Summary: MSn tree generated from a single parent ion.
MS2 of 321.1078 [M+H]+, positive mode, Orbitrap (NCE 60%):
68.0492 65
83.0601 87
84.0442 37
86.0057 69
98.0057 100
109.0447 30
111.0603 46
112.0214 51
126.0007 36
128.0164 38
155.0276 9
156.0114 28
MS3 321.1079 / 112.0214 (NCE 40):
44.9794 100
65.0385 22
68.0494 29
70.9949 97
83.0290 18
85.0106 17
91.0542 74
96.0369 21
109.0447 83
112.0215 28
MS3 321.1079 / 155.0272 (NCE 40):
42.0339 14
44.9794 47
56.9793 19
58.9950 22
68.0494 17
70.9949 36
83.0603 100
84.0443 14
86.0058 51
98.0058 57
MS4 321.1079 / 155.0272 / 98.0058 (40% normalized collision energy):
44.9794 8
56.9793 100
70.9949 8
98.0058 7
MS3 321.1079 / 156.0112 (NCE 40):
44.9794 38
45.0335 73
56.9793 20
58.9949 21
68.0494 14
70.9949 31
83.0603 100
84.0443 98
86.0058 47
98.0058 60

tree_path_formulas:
C13H19F2N2O3S+, minus C8H13F2NO3 gives C5H6NS+
C13H19F2N2O3S+, minus C7H12F2O2 gives C6H7N2OS+, minus C2H3NO gives C4H4NS+
C13H19F2N2O3S+, minus C7H13F2NO gives C6H6NO2S+
- Neutral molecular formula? C13H18F2N2O3S
- Proposed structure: FC1(F)CCC(O)(CNC(=O)c2cnc(COC)s2)CC1
